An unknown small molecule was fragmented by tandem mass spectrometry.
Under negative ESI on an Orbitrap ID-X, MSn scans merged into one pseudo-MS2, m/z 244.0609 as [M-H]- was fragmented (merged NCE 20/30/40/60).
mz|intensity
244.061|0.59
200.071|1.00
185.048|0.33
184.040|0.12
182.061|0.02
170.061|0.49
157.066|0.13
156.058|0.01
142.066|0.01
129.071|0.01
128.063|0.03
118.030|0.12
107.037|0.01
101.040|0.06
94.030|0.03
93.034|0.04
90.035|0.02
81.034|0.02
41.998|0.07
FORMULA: C13H11NO4
GROUPS: carboxylic acid, methoxy, benzene ring, pyridine
SMILES: COc1ccccc1-c1ccc(C(=O)O)c(=O)[nH]1
